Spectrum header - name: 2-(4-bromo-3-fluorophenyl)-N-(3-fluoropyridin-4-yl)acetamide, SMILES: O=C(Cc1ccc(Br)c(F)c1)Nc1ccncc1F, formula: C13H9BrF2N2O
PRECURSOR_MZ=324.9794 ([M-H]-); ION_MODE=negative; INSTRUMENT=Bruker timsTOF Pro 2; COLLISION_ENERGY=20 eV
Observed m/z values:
78.919 32 Br-
186.956 100 C7H5BrF-
212.937 3 C8H3BrFO-
304.973 17 C13H7BrFN2O-
324.978 66 C13H8BrF2N2O-
Collision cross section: 163.0
